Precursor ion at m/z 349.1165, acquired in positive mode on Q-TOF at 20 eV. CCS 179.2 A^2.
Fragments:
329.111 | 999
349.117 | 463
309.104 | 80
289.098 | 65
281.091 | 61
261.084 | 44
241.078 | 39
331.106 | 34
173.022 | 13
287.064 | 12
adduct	[M+H]+
neutral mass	348.1086
formula	C18H15F3N2O2
smiles	O=C(Nc1cccc(NC(=O)C2CC2)c1)c1ccccc1C(F)(F)F
